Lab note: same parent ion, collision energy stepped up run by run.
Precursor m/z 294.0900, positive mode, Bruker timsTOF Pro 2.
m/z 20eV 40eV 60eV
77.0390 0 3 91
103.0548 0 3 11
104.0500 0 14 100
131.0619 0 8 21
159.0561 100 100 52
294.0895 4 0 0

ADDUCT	[M+H]+
FORMULA	C13H15N3O3S
SMILES	Cc1ccc2[nH]nc(C(=O)N3CCS(=O)(=O)CC3)c2c1
NAME	4-(5-methyl-1H-indazole-3-carbonyl)-1lambda6-thiomorpholine-1,1-dione
